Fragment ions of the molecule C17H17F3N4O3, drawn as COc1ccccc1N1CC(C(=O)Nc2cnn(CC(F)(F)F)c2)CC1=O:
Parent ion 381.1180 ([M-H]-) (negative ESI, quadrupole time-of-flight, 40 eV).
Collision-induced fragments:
98.025	4
108.021	5
158.036	5
186.031	6
191.044	4
206.037	26
218.055	42
246.050	100
